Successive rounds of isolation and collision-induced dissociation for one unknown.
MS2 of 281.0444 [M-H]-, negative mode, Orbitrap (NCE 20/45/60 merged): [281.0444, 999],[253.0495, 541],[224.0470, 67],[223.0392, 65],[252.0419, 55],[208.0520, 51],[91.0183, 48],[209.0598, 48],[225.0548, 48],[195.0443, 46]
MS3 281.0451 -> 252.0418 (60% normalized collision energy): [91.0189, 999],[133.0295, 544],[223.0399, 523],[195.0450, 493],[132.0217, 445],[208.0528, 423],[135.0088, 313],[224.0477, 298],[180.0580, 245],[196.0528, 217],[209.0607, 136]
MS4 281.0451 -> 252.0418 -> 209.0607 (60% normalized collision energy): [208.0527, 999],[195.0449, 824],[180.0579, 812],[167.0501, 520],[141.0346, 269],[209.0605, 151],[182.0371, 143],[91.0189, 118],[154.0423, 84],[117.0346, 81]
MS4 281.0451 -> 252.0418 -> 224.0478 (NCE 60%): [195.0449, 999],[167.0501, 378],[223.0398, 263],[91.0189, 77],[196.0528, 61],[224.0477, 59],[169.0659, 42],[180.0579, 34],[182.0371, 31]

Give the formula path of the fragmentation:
C16H9O5- -(CHO)-> C15H8O4- -(CO)-> C14H8O3-
FORMULA	C16H10O5
CLASS	Isoflavonoids
NP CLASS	Shikimates and Phenylpropanoids / Isoflavonoids
NAME	Pseudobaptigenin
SMILES	c1cc(O)cc2occ(-c3ccc4c(c3)OCO4)c(=O)c12
